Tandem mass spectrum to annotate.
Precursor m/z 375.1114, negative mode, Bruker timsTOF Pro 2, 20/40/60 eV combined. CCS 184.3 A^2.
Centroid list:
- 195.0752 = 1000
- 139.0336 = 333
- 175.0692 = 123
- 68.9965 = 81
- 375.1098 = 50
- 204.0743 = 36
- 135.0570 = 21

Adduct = [M-H]-
Formula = C15H19F3N4O2S
Rdbe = 7
Smiles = Cc1cc(C)nc(SCC(=O)N2CCCC2C(=O)NCC(F)(F)F)n1
